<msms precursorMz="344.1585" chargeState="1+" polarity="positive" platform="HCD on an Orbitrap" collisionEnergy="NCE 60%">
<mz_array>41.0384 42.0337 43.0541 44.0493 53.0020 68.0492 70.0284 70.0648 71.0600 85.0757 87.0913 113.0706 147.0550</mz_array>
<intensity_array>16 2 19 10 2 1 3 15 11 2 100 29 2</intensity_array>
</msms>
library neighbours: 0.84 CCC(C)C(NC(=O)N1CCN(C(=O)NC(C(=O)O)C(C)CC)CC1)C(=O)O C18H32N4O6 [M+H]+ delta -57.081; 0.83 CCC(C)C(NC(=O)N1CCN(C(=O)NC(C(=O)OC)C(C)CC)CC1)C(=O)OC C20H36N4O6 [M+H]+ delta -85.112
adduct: [M+H]+
neutral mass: 343.1508
formula: C16H20F3N3O2
fragments: 113.0706 C5H9N2O+; 87.0913 C4H11N2+; 71.0600 C3H7N2+; 70.0648 C4H8N+; 44.0493 C2H6N+; 43.0541 C3H7+; 41.0384 C3H5+
groups: amide; urea; benzene ring; piperazine; trifluoromethyl
smiles: CC(C)C(=O)N1CCN(C(=O)Nc2ccccc2C(F)(F)F)CC1
